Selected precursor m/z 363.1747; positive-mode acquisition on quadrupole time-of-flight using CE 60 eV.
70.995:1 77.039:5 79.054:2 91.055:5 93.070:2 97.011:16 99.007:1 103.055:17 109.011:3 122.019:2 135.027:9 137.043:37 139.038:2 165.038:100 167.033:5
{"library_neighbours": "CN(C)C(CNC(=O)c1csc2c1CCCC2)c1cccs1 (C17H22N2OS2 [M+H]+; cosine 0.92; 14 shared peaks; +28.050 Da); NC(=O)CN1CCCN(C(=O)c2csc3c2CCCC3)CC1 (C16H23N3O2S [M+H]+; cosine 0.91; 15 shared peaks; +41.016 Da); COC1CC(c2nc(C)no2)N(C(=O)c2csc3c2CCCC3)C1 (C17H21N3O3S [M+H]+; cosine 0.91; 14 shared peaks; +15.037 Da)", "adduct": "[M+H]+", "formula": "C19H26N2O3S", "fragments": "165.038 C9H9OS+; 137.043 C8H9S+; 97.011 C5H5S+", "smiles": "O=C(c1csc2c1CCCC2)N1CCCC(C(=O)N2CCOCC2)C1"}
